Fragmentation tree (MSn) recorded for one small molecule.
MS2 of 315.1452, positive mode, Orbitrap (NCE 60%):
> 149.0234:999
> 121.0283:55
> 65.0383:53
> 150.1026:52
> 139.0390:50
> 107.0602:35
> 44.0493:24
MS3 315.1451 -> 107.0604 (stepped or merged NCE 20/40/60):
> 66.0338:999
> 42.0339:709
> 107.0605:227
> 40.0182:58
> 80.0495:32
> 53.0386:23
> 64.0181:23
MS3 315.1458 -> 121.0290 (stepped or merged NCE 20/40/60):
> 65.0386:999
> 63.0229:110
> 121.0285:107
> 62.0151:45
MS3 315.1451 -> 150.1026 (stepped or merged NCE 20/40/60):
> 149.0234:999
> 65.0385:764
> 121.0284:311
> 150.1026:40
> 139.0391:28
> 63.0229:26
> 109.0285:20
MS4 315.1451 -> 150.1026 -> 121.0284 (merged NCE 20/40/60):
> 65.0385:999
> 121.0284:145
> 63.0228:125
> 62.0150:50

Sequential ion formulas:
C16H19N4O3+ -(C10H12N2O3)-> C6H7N2+
C16H19N4O3+ -(C9H14N4O)-> C7H5O2+
C16H19N4O3+ -(C8H7NO3)-> C8H12N3+
Adduct	[M+H]+
Formula	C16H18N4O3
Smiles	Cc1cc(N(C)C)nc(CNC(=O)c2ccc3c(c2)OCO3)n1
